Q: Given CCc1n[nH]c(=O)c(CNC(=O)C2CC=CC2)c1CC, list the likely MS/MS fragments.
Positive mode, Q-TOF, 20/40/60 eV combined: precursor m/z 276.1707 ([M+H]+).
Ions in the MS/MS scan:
mzs = [65.039, 67.055, 82.066, 92.050, 94.065, 95.049, 109.077, 137.108, 149.072, 165.103, 182.129, 258.161, 276.171];
intensities = [4, 19, 3, 4, 3, 5, 8, 23, 3, 100, 59, 4, 27];
